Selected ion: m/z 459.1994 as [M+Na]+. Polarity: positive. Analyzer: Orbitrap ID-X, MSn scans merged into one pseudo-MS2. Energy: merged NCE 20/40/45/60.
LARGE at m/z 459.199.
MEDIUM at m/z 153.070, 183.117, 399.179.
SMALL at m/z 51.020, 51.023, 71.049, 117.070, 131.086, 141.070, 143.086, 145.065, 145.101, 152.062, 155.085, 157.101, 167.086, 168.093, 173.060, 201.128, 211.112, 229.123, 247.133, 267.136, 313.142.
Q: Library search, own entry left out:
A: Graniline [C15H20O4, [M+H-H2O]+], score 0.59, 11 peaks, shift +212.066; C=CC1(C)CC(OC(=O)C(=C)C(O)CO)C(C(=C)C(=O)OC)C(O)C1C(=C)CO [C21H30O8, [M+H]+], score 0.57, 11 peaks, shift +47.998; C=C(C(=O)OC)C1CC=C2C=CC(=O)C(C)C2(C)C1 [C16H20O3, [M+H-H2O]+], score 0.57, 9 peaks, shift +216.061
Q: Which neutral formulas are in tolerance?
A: C23H32O8 (+1.1 ppm), C13H30F2N6O8 (+2.0 ppm), C17H33F4N2O4P (-2.8 ppm); 72 CHNOPSFCl formulas within 5 ppm
Q: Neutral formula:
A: C23H32O8
Q: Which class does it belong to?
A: Terpene lactones
Q: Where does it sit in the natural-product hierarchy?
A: Terpenoids > Sesquiterpenoids > Germacrane sesquiterpenoids
Q: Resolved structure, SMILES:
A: C=C1C(=O)OC2CC(COC(=O)C(C)C)=C(C(C)CCCOC(C)=O)C(OC(C)=O)C12
